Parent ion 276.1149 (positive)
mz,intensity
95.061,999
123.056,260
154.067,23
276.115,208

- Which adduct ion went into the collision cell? [M+H]+
- Possible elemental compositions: C14H14FN3O2 (+2.2 ppm), C11H18ClF4N (+4.5 ppm), C14H17N3OS (-5.9 ppm), C7H11F2N9O (+7.9 ppm); 22 CHNOPSFCl formulas within 10 ppm
- Empirical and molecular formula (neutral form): C14H14FN3O2
- What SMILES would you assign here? Cn1ccc(CC(=O)N2CCOc3ccc(F)cc32)n1
- Instrument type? Bruker timsTOF Pro 2
- Which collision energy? 20 eV
- Collision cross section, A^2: 162.4
